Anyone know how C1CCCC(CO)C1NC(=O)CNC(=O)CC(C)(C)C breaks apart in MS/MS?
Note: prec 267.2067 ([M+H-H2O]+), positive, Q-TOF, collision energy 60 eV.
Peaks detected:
+++ [>30%]:
95.086 67.055
++ [5-30%]:
112.112 99.081 93.070 91.055 79.054 77.039 71.086 65.038
+ [<5%]:
80.062 72.044
CCS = 166.1
